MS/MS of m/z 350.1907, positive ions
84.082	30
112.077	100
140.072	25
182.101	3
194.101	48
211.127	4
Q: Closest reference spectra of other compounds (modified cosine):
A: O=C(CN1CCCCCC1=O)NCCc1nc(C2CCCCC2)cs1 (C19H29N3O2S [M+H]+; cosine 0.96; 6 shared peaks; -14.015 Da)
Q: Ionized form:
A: [M+H]+
Q: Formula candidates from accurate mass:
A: C16H32NO3PS (-1.8 ppm), C23H24FNO (-2.2 ppm), C16H21F2N7 (+2.2 ppm), C18H27N3O2S (+2.9 ppm), C9H26F2N7O3P (+9.0 ppm); 38 CHNOPSFCl formulas within 10 ppm
Q: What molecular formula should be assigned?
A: C18H27N3O2S
Q: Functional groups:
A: amide, lactam, thiazole
Q: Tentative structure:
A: O=C(CN1CCCCC1=O)NCCc1nc(C2CCCCC2)cs1
Q: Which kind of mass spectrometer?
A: Bruker timsTOF Pro 2
Q: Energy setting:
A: 40 eV
Q: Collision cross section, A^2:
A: 182.3
